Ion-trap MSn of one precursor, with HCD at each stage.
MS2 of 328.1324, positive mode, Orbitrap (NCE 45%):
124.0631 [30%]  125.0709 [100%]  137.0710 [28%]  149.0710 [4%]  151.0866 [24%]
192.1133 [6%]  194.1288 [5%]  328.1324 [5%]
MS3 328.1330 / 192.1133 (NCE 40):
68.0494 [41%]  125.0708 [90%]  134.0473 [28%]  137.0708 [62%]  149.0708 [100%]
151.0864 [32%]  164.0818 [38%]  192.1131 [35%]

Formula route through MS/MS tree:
C14H22N3O4S+, minus C4H8O3S gives C10H14N3O+
1. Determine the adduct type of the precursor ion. [M+H]+
2. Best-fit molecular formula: C14H21N3O4S
3. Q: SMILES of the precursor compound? COc1ccnc(N2CCN(S(=O)(=O)C3CCOC3)CC2)c1
